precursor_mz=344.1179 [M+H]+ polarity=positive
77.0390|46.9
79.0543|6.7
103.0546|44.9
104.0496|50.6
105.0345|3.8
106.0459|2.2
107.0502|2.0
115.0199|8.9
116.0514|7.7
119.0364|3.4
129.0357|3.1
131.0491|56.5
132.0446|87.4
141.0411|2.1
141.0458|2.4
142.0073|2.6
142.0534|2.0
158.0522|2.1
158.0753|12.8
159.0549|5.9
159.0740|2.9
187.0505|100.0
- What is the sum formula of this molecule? C16H17N5O2S
- Structure, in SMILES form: c1(C(=O)Nc2nnc(CC(C)C)s2)cc(-c2ccccc2O)n[nH]1
- Identity: 3-(2-hydroxyphenyl)-N-[5-(2-methylpropyl)-1,3,4-thiadiazol-2-yl]-1H-pyrazole-5-carboxamide
- Instrument: Bruker timsTOF Pro 2
- Energy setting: 60 eV
- Collision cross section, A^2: 185.1
